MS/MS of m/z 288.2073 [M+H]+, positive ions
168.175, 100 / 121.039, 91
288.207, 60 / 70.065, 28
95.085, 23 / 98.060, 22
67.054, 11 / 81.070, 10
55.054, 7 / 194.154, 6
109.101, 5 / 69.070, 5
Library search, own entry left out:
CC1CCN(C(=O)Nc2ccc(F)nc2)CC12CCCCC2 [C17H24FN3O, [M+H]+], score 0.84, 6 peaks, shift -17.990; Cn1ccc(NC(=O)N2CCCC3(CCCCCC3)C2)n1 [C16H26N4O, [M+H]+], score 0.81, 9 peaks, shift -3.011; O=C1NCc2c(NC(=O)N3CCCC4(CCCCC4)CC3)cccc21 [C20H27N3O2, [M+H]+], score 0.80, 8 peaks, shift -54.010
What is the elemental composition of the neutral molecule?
C17H25N3O
Major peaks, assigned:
168.175 C11H22N+; 121.039 C6H5N2O+; 98.060 C5H8NO+; 95.085 C7H11+; 70.065 C4H8N+
Which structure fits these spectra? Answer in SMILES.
O=C(Nc1ccncc1)N1CCCC1CC1CCCCC1
Instrument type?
Orbitrap ID-X, MSn scans merged into one pseudo-MS2
Energy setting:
stepped or merged NCE 20/30/40/60
